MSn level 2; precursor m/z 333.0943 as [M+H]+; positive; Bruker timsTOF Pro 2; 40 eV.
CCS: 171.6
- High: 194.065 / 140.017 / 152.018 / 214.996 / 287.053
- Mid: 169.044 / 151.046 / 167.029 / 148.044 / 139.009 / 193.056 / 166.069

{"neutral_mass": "332.0864", "precursor_ion": "C13H21N2O4S2+", "fragments": "287.053 C11H15N2O3S2+; 214.996 C7H7N2O2S2+; 169.044 C7H9N2OS+; 152.018 C7H6NOS+; 140.017 C6H6NOS+", "neutral_losses": "C2H6O (ethanol) to 287.053", "formula": "C13H20N2O4S2", "rdbe": "5", "groups": "ester, sulfonamide, thiazole", "smiles": "CCOC(=O)c1nc(CCNS(=O)(=O)C2(C)CC2)sc1C", "name": "ethyl 5-methyl-2-[2-(1-methylcyclopropanesulfonamido)ethyl]-1,3-thiazole-4-carboxylate"}
